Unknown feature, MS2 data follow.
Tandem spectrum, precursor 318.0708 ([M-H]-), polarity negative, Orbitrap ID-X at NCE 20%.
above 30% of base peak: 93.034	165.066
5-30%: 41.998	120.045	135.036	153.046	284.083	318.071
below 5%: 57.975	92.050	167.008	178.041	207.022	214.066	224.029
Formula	C15H14FN3O2S
Smiles	O=C(COc1ccccc1)NNC(=S)Nc1ccc(F)cc1
